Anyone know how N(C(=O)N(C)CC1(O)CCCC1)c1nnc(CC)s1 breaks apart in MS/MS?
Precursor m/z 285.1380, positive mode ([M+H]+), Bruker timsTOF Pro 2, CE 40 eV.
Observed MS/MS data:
69.0086, 3 / 75.0010, 3 / 77.0379, 2 / 79.0543, 10 / 81.0700, 22 / 84.9856, 3 / 88.0215, 4 / 88.0394, 15 / 100.9803, 5 / 110.0968, 3 / 112.1124, 59 / 113.0170, 17 / 130.0441, 12 / 130.1227, 3 / 156.0233, 100 / 158.0192, 6
Ion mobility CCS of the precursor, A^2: 165.0
